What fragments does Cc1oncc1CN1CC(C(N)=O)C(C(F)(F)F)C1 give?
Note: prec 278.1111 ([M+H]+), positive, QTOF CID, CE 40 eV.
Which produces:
s [>30%] at m/z 138.053	166.048	96.045	68.050.
m [5-30%] at m/z 154.048	137.024	190.049	98.039	195.065	91.033.
w [<5%] at m/z 183.076	136.035	137.020	98.043	113.018	118.047	79.020	72.046	109.077.
Ion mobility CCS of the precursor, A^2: 155.8
